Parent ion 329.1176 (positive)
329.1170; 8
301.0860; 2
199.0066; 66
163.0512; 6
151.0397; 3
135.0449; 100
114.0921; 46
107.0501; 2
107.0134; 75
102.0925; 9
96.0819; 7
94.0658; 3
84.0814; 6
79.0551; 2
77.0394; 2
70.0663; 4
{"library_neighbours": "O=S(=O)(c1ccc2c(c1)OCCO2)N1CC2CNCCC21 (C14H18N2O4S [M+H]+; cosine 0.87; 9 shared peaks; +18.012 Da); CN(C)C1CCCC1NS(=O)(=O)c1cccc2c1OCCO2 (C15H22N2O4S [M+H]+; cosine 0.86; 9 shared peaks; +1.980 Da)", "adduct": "[M+H]+", "formula": "C14H20N2O5S", "fragments": "199.0066 C8H7O4S+, 135.0449 C8H7O2+, 107.0134 C6H3O2+", "smiles": "O=S(=O)(NCC1CNCCCO1)c1cccc2c1OCCO2", "instrument": "Bruker timsTOF Pro 2", "collision_energy": "40 eV", "ccs": "173.5"}
